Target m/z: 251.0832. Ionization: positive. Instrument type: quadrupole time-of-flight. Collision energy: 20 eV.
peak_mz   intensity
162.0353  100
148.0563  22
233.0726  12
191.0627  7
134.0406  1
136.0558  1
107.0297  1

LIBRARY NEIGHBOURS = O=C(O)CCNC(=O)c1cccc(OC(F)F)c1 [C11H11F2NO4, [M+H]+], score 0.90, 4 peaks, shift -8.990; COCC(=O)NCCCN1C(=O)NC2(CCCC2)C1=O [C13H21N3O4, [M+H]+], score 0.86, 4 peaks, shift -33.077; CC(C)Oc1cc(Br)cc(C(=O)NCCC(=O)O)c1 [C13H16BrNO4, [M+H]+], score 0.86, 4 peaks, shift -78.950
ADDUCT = [M+H]+
FORMULA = C12H11FN2O3
PRECURSOR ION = C12H12FN2O3+
FRAGMENTS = 233.0726 C12H10FN2O2+; 191.0627 C10H8FN2O+; 162.0353 C9H5FNO+
SMILES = O=C(O)CCNC(=O)c1cc2c(F)cccc2[nH]1
